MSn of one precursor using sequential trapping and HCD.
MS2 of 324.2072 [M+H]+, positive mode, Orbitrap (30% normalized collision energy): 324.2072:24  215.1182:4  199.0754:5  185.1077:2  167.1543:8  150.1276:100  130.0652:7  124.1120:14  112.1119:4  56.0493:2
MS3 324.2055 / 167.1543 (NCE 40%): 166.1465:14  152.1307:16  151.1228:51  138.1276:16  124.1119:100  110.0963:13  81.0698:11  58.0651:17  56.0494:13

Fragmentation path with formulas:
C20H26N3O+, minus C10H7NO gives C10H19N2+
Formula: C20H25N3O
Smiles: O=C(Cc1c[nH]c2ccccc12)N1CC(N2CC3CCCC3C2)C1
